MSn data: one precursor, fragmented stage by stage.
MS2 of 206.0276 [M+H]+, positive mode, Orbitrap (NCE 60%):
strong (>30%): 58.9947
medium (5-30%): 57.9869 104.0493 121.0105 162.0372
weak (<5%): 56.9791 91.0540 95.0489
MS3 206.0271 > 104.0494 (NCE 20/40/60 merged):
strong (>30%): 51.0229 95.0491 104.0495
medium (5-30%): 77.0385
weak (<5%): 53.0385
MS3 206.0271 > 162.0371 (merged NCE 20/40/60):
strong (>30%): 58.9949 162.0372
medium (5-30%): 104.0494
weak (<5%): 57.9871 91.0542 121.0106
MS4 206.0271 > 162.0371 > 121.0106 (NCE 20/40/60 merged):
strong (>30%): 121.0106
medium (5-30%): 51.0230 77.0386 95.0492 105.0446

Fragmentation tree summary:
C10H8NO2S+ -(CO2)-> C9H8NS+ -(C2H3N)-> C7H5S+
Q: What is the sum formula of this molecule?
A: C10H7NO2S
Q: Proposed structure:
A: O=C(O)c1cnc(-c2ccccc2)s1
